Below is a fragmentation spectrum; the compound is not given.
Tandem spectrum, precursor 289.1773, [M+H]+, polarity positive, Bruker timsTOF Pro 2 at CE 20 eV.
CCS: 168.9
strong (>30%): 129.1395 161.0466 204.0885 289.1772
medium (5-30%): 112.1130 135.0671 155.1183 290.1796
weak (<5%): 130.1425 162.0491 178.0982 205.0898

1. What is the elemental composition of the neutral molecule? C14H20N6O
2. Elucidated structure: O=C(NCCN1CCCCC1)Nc1nc2ccccn2n1
